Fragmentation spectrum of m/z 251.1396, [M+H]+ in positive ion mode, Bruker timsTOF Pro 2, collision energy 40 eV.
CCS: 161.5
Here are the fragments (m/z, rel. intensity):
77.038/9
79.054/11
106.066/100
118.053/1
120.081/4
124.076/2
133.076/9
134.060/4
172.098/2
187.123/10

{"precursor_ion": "C13H19N2O3+", "formula": "C13H18N2O3", "rdbe": "6", "groups": "carboxylic acid, amide, pyridine", "smiles": "c1cc(CC)cc(C(=O)NC(C(=O)O)C(C)C)n1", "name": "(2R)-2-[(4-ethylpyridin-2-yl)formamido]-3-methylbutanoic acid"}
